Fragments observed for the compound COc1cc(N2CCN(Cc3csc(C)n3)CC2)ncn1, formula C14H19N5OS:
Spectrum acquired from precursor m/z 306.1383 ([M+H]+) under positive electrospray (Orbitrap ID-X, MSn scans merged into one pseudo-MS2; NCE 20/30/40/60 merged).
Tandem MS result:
(42.034,10) "C2H4N+"; (44.979,14); (68.013,6); (70.029,8); (70.995,47); (111.055,65) "C5H7N2O+"; (112.021,40) "C5H6NS+"; (130.032,6); (152.082,100) "C7H10N3O+"; (178.098,11) "C9H12N3O+"; (263.096,4) "C12H15N4OS+"; (306.138,59) "C14H20N5OS+"
